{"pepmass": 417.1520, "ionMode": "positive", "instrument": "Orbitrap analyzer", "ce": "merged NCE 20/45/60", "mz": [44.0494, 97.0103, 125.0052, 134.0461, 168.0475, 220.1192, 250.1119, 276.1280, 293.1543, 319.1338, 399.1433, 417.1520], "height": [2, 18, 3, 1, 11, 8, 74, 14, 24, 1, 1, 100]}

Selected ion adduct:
[M+H]+
Deduce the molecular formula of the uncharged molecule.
C19H24N6OS2
Molecular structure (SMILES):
CSc1nc(N2CCCCC2)c2cnn(CCNC(=O)Cc3cccs3)c2n1
